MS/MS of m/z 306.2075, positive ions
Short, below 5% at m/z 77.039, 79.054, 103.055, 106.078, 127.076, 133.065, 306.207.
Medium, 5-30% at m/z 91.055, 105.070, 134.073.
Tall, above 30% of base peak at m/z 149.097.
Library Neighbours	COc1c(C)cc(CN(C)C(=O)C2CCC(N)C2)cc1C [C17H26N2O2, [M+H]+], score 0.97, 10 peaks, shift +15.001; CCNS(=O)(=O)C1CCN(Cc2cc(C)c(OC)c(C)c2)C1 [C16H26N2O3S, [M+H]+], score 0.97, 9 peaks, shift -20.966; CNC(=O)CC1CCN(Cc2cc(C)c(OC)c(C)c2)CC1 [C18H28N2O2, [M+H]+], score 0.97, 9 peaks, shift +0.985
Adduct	[M+H]+
Neutral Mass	305.1991
Candidate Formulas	C15H28FNO4 (0.0 ppm), C18H27NO3 (+3.7 ppm), C16H24FN5 (-4.4 ppm), C11H24FN7O2 (+8.8 ppm); 10 CHNOPSFCl formulas within 10 ppm
Formula	C18H27NO3
Precursor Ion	C18H28NO3+
Diagnostic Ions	91.055 = benzyl/tropylium
Smiles	COc1c(C)cc(CN(C)C(=O)CCC2CCCO2)cc1C
Instrument	Bruker timsTOF Pro 2
Collision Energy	stepped 20/40/60 eV
Ccs	178.9
